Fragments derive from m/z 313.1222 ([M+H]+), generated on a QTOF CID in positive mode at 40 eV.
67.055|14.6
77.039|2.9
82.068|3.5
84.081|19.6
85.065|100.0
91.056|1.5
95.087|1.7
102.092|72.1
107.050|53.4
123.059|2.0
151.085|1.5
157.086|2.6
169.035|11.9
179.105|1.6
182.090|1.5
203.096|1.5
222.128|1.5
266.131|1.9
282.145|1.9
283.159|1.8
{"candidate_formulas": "C14H18ClFN4O (-1.3 ppm), C14H20N2O4S (+1.7 ppm), C11H18F6O3 (-3.5 ppm), C19H17FO3 (-4.0 ppm), C11H24N2O4S2 (-9.1 ppm); 51 CHNOPSFCl formulas within 10 ppm", "formula": "C14H20N2O4S", "fragments": "102.092 C5H12NO+, 85.065 C5H9O+, 84.081 C5H10N+, 67.055 C5H7+", "smiles": "CS(=O)(=O)c1ccc(CNC(=O)NCC2CCCO2)cc1"}
